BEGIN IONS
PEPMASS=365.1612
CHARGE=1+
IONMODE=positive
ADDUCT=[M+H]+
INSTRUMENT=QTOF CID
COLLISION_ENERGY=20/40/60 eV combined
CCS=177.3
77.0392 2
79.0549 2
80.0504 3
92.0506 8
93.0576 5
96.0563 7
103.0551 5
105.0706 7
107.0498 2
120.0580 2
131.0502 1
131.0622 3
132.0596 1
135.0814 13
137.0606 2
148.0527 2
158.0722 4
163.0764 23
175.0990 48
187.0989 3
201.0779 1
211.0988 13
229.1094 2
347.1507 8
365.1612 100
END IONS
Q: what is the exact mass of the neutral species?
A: 364.1535
Q: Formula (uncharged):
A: C20H20N4O3
Q: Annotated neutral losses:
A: H2O (water) to 347.1507
Q: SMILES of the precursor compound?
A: COc1ccc2c(c1)CC(C(=O)Nc1ccn(Cc3ccncc3)n1)CO2
